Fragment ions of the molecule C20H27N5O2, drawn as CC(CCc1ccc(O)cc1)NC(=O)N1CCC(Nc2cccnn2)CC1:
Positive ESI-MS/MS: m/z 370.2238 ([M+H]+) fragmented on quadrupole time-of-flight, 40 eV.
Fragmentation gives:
<peaks>
[82.0653] 4
[84.0811] 15
[96.0560] 67
[107.0498] 8
[108.0558] 5
[122.0350] 6
[134.0716] 6
[162.1037] 14
[177.0769] 6
[179.1304] 20
[205.1091] 100
</peaks>
